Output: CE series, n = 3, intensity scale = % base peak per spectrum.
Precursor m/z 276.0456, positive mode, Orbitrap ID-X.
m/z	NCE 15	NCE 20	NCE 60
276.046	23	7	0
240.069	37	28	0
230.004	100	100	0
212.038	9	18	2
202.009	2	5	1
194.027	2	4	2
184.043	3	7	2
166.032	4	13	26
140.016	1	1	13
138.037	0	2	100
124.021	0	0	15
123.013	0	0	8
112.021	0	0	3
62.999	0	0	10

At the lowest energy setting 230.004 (C9H9ClNO2S+) is the base peak; at the highest, 138.037 (C7H8NS+) is.
Question: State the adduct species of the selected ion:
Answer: [M+H]+
Question: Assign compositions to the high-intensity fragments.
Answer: 240.069 C11H14NO3S+, 230.004 C9H9ClNO2S+, 212.038 C9H10NO3S+, 166.032 C8H8NOS+, 140.016 C6H6NOS+, 138.037 C7H8NS+, 124.021 C6H6NS+, 62.999 C2H4Cl+
Question: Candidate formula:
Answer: C11H14ClNO3S
Question: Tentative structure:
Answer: O=C(OCC)C(=C(O)C(C)Cl)c1nc(C)cs1
